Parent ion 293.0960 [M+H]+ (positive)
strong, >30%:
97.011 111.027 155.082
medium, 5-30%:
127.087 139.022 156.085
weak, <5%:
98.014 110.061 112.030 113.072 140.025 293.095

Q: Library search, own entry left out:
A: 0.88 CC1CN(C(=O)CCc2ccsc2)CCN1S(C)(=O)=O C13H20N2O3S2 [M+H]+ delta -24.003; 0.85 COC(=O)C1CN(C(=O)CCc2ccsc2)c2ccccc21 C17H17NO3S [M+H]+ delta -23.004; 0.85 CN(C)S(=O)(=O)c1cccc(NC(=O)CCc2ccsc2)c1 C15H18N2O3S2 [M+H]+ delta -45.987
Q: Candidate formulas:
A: C14H16N2O3S (+1.9 ppm), C17H12F4 (+4.1 ppm), C6H12F4N6O3 (-6.8 ppm), C11H20N2O3S2 (-9.6 ppm); 46 CHNOPSFCl formulas within 10 ppm
Q: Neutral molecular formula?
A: C14H16N2O3S
Q: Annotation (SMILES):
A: O=C1CC(N(C(=O)CCc2ccsc2)C2CC2)C(=O)N1
Q: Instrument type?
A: Bruker timsTOF Pro 2
Q: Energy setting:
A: 20 eV
Q: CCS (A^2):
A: 163.1
